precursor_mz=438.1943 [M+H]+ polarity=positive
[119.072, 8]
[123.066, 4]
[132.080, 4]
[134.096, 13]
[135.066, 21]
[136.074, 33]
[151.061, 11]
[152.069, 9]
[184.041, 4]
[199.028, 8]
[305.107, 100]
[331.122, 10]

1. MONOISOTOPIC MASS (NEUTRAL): 437.1885
2. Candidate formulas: C15H34ClF2N5OS2 (+2.0 ppm), C17H34F3NO4S2 (-2.5 ppm), C23H27N5O2S (-3.5 ppm), C18H25ClFN9O (+3.6 ppm), C13H32ClN5O9 (-4.2 ppm); 76 CHNOPSFCl formulas within 5 ppm
3. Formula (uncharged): C23H27N5O2S
4. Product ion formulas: 331.122 C16H19N4O2S+, 305.107 C14H17N4O2S+, 199.028 C6H7N4O2S+, 184.041 C6H8N4OS+, 136.074 C6H8N4+, 135.066 C6H7N4+, 134.096 C9H12N+, 119.072 C8H9N+
5. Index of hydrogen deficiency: 13
6. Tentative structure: Cc1cccc(N2CCN(c3ncc(S(=O)(=O)c4ccc(C)c(C)c4)c(N)n3)CC2)c1
7. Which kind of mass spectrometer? Orbitrap ID-X
8. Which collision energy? 60% (normalized)
